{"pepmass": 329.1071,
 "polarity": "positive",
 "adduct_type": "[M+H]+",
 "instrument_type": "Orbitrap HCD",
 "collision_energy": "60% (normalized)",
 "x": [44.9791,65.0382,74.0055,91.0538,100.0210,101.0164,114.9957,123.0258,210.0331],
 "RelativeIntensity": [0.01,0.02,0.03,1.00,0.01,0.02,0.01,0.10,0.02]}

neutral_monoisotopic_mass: 328.0994
Predicted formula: C16H16N4O2S
Annotation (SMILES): Cc1nsc(N2CC3C(=O)N(Cc4ccccc4)C(=O)C3C2)n1
